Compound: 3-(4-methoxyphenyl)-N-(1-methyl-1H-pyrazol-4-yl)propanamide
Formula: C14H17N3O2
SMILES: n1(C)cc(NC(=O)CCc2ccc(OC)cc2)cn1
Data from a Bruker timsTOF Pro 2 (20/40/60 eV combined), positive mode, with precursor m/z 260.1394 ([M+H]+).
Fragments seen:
m/z 77.039 intensidad 0.07; m/z 78.046 intensidad 0.07; m/z 91.055 intensidad 0.07; m/z 98.072 intensidad 0.16; m/z 121.065 intensidad 1.00; m/z 260.140 intensidad 0.38
